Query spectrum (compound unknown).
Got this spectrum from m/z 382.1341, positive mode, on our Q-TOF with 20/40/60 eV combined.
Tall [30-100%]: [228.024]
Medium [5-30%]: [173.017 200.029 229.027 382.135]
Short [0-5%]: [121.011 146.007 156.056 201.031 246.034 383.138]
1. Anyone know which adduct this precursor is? [M+H]+
2. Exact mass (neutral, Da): 381.1259
3. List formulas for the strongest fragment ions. 228.024 C11H6N3OS+, 200.029 C10H6N3S+
4. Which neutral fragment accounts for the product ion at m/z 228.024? C8H14N2O
5. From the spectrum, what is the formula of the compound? C19H19N5O2S
6. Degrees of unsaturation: 13
7. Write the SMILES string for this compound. O=C(c1cnn2c(-c3cccs3)ccnc12)N1CCN(C(=O)C2CC2)CC1
